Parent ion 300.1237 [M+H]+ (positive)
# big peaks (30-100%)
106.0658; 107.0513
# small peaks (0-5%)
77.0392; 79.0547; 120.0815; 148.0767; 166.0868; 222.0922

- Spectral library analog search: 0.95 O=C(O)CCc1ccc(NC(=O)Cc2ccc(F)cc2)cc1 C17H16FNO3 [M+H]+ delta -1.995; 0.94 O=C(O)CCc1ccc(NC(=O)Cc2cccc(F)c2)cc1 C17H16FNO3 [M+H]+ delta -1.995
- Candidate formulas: C14H18FNO5 (-1.6 ppm), C17H17NO4 (+2.2 ppm), C12H26ClNOS2 (+6.7 ppm), C18H18FNS (+6.8 ppm), C7H19Cl2N9 (+7.9 ppm); 33 CHNOPSFCl formulas within 10 ppm
- Proposed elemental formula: C17H17NO4
- Name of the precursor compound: 3-{4-[2-(4-hydroxyphenyl)acetamido]phenyl}propanoic acid
- Structure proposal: O=C(O)CCc1ccc(NC(=O)Cc2ccc(O)cc2)cc1
- Instrument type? Bruker timsTOF Pro 2
- Energy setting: 40 eV
- CCS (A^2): 176.1
